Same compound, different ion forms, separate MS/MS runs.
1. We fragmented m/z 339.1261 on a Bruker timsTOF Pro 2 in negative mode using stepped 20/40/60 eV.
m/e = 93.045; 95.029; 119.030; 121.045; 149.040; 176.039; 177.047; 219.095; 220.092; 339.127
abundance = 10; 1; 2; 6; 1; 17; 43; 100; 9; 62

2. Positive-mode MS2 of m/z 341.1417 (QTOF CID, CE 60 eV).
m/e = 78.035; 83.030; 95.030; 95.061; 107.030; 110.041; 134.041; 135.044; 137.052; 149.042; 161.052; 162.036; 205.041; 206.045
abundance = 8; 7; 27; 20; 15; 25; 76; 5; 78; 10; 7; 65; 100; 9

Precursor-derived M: 340.1334 from 339.1261 as [M-H]-; 340.1344 from 341.1417 as [M+H]+.
{"formula": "C18H17FN4O2", "fragments": "from the [M-H]- precursor, 219.095 C12H12FN2O-; 177.047 C9H6FN2O-; 176.039 C9H5FN2O-; 93.045 C5H5N2-", "smiles": "CC(C)n1[nH]c(-c2ccc(F)cc2)c(C(=O)Nc2ccccn2)c1=O"}
